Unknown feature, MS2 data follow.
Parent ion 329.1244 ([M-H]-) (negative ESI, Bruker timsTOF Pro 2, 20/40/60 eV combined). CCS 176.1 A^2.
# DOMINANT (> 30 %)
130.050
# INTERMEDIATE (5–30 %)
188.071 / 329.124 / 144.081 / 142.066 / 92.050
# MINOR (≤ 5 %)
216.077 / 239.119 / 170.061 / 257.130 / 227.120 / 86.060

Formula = C16H18N4O4
Rdbe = 10
Groups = carboxylic acid, amide, benzene ring, morpholine
Smiles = O=C(Cc1nnn(-c2ccccc2)c1C)N1CCOCC1C(=O)O
